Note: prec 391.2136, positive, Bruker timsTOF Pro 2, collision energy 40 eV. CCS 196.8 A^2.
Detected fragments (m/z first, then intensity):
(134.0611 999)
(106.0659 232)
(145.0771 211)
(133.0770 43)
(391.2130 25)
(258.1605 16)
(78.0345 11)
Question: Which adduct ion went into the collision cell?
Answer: [M+H]+
Question: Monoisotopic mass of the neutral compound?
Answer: 390.2056
Question: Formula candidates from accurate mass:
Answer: C17H31ClF4N2O (+0.6 ppm), C23H26N4O2 (+1.9 ppm), C17H28F2N4O4 (-3.9 ppm); 76 CHNOPSFCl formulas within 10 ppm
Question: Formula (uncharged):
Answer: C23H26N4O2
Question: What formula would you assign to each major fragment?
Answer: 145.0771 C9H9N2+; 134.0611 C8H8NO+; 133.0770 C8H9N2+; 106.0659 C7H8N+
Question: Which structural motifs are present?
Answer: amide; alcohol; benzene ring; pyridine; imidazole
Question: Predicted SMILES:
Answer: O=C(CCc1ccccn1)NC1CC(Cn2ccnc2-c2ccccc2)CC1O
